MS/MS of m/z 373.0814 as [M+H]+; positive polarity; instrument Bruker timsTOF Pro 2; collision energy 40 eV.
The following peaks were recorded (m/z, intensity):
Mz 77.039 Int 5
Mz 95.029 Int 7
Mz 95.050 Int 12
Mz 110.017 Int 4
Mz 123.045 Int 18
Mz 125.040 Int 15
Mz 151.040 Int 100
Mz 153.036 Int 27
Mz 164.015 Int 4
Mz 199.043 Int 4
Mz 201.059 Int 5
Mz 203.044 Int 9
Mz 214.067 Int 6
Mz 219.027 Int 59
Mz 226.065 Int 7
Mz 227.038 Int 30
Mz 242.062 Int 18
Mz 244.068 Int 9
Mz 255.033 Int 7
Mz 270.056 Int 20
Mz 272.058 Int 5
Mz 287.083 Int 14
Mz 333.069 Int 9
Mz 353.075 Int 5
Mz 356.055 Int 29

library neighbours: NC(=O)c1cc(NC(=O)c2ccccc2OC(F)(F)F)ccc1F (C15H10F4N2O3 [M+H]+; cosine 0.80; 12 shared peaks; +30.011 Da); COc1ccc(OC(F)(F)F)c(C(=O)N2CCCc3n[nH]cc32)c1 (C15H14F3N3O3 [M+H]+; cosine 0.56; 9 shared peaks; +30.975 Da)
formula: C16H12F4N2O4
diagnostic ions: 77.039 = phenyl
smiles: COc1ccc(OC(F)(F)F)c(C(=O)Nc2ccc(F)c(C(N)=O)c2)c1
